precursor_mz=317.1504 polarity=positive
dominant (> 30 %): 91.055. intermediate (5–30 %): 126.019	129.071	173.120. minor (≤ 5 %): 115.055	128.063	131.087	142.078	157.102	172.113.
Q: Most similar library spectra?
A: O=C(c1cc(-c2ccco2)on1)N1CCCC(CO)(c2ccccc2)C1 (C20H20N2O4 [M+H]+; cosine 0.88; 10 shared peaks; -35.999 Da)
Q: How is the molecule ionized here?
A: [M+H]+
Q: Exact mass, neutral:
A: 316.1423
Q: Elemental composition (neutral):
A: C17H20N2O4
Q: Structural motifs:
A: amide, alcohol, methoxy, benzene ring, piperidine
Q: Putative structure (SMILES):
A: COc1cc(C(=O)N2CCCC(CO)(c3ccccc3)C2)on1
Q: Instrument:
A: Bruker timsTOF Pro 2
Q: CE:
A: 40 eV
Q: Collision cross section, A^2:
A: 171.9
